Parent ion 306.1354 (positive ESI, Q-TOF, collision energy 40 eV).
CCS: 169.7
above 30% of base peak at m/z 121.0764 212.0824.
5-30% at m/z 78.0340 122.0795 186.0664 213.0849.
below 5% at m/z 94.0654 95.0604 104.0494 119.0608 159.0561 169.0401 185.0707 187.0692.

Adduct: [M+H]+
Formula: C17H15N5O
Smiles: c1ccc2c(c1)oc1c(NCCNc3ccccn3)ncnc12
